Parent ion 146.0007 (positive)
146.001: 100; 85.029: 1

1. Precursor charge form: [M+H]+
2. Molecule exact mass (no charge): 144.9931
3. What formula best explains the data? C5H4ClNO2
4. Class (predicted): Pyridines and derivatives / Hydropyridines
5. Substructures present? pyridine; aryl chloride
6. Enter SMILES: O=c1cc(O)c(Cl)c[nH]1
7. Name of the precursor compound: Gimeracil
8. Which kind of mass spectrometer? Orbitrap ID-X
9. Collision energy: 20% (normalized)
